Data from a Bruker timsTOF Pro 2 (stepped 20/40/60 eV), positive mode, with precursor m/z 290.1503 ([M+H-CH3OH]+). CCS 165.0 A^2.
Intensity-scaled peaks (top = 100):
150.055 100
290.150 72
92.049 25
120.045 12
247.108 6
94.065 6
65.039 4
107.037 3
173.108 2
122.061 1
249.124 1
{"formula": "C16H23N3O4", "fragments": "247.108 C13H15N2O3+; 150.055 C8H8NO2+; 120.045 C7H6NO+; 94.065 C6H8N+; 92.049 C6H6N+", "rdbe": "7", "groups": "amide; methoxy; pyridine; pyrrolidine", "smiles": "CNC(=O)C1(COC)CCCN1C(=O)c1ccc(C)nc1OC"}
